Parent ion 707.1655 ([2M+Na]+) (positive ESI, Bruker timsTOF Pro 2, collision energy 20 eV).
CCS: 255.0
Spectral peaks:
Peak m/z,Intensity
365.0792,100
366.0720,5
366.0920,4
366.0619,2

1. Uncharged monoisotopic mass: 342.0886
2. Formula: C14H18N2O6S
